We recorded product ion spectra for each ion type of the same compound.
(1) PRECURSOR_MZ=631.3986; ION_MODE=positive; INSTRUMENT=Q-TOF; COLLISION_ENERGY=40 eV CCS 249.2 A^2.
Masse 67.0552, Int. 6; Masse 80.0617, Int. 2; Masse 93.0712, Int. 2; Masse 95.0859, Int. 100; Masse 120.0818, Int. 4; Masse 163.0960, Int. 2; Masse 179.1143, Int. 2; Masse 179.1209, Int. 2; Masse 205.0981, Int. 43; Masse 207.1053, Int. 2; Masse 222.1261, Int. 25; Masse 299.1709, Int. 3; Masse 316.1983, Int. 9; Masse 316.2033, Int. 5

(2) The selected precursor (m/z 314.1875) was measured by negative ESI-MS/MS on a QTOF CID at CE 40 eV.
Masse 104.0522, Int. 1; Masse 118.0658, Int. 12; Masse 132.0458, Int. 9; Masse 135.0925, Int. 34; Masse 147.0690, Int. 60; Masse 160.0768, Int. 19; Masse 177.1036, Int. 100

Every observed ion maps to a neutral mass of 315.1957 from 631.3986 as [2M+H]+; 315.1948 from 314.1875 as [M-H]-.
What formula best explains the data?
C18H25N3O2
Top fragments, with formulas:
from the [2M+H]+ precursor, 316.2033 C18H26N3O2+; 205.0981 C11H13N2O2+; 120.0818 C8H10N+; 95.0859 C7H11+; 67.0552 C5H7+
What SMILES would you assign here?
CC(=O)Nc1ccc(CCNC(=O)NC(C2CC2)C2CC2)cc1
